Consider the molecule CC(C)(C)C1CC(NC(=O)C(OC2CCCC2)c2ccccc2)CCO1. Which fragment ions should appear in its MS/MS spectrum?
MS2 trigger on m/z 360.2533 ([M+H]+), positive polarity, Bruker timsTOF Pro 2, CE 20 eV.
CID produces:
123.118 (109) = C9H15+; 134.061 (116) = C8H8NO+; 139.113 (274) = C9H15O+; 146.097 (58) = C10H12N+; 152.072 (189) = C8H10NO2+; 188.108 (107) = C12H14NO+; 208.098 (59) = C11H14NO3+; 220.134 (53) = C13H18NO2+; 246.186 (999) = C16H24NO+; 274.181 (374) = C17H24NO2+; 292.191 (715) = C17H26NO3+; 360.255 (346) = C22H34NO3+
